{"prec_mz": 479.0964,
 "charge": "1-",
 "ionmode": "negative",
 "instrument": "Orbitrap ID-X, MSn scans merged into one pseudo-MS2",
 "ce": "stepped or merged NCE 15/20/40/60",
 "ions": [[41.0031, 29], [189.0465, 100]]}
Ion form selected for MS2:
[M+Cl]-
From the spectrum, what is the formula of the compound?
C21H21FN4O4S
Composition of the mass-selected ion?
C21H21ClFN4O4S-
Translate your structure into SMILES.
c1(OCCNC(=O)c2ccc(S(=O)(=O)N(C)C)cc2)ccc(-c2ccc(F)cc2)nn1
